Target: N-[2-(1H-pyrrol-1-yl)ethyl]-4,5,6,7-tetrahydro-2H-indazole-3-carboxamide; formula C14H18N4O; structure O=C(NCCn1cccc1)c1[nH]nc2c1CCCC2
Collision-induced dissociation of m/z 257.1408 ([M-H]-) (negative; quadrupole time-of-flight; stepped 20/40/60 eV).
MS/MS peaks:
++ [5-30%]: 66.0357 [C4H4N-] / 119.0615 [C7H7N2-] / 164.0834 [C8H10N3O-]. +++ [above 30% of base peak]: 121.0775 [C7H9N2-] / 190.0989 [C10H12N3O-] / 257.1409 [C14H17N4O-].
Ion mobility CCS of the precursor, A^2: 168.5
